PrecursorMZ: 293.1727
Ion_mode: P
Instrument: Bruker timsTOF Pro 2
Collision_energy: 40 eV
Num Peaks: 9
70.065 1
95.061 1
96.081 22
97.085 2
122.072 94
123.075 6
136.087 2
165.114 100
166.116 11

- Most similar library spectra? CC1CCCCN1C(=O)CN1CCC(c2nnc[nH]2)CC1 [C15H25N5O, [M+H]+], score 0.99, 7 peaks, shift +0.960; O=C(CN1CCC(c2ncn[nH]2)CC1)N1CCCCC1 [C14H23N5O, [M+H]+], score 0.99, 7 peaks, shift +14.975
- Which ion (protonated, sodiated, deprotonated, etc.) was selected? [M+H]+
- Identify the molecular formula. C13H20N6O2
- Assign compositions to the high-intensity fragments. 165.114 C8H13N4+; 122.072 C6H8N3+; 96.081 C6H10N+
- Structure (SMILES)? [nH]1cnnc1C1CCN(CC(=O)N2CCNC(=O)C2)CC1
